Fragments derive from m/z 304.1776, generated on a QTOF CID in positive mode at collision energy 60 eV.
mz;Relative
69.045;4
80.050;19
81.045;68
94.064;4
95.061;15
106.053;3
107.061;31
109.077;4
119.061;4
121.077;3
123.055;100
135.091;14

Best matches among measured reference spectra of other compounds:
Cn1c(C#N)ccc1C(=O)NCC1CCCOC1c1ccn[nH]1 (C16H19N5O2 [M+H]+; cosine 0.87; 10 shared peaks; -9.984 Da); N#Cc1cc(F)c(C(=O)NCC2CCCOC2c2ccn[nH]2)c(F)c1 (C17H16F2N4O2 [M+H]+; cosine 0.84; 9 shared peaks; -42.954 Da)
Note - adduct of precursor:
[M+H]+
Candidate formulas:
C15H21N5O2 (+2.6 ppm), C13H26N3O3P (-2.8 ppm), C10H22ClN9 (+5.5 ppm), C10H21F4N5O (+6.9 ppm), C10H19F2N9 (-9.3 ppm); 14 CHNOPSFCl formulas within 10 ppm
Which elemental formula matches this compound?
C15H21N5O2
Ion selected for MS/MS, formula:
C15H22N5O2+
Fragment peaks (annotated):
123.055 C6H7N2O+, 107.061 C6H7N2+, 95.061 C5H7N2+, 81.045 C4H5N2+, 80.050 C5H6N+
Present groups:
amide, pyrazole
Resolved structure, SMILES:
Cc1cc(C(=O)NCC2CCCOC2c2ccn[nH]2)n(C)n1
What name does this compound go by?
1,3-dimethyl-N-{[(2R,3S)-2-(1H-pyrazol-5-yl)oxan-3-yl]methyl}-1H-pyrazole-5-carboxamide
